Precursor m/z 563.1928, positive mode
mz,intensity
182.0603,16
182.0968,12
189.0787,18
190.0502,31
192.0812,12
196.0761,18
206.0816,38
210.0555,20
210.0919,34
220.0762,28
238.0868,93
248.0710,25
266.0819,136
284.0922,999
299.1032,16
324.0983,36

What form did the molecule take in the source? [M+H]+. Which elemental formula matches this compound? C32H26N4O6. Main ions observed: 324.0983 C17H14N3O4+, 266.0819 C16H12NO3+, 238.0868 C15H12NO2+, 210.0919 C14H12NO+, 206.0816 C11H12NO3+, 190.0502 C10H8NO3+. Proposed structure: COc1cc2nccc(Oc3ccc(NC(=O)c4cc5c(n(-c6ccccc6)c4=O)CCCC5=O)nc3)c2cc1OC. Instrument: Orbitrap ID-X. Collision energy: 60% (normalized).
